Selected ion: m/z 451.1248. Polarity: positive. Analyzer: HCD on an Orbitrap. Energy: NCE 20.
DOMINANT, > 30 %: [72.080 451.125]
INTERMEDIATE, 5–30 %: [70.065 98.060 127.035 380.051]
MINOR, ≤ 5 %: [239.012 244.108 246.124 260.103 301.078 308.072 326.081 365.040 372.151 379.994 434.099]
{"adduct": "[M+H]+", "precursor_ion": "C20H21F2N4O4S+", "fragments": "380.051 C16H12F2N3O4S+; 127.035 C7H5F2+; 98.060 C5H8NO+; 72.080 C4H10N+; 70.065 C4H8N+", "neutral_losses": "C4H9N (pyrrolidine) to 380.051", "diagnostic_ions": "70.065 = pyrrolinium (proline/pyrrolidine immonium)", "formula": "C20H20F2N4O4S", "rdbe": "12", "smiles": "Cc1oc(-c2[nH]ncc2C(=O)N2CCCC2)cc1S(=O)(=O)NCc1cc(F)ccc1F", "name": "N-[(2,5-DIFLUOROPHENYL)METHYL]-2-METHYL-5-[4-(PYRROLIDINE-1-CARBONYL)-1H-PYRAZOL-5-YL]FURAN-3-SULFONAMIDE"}
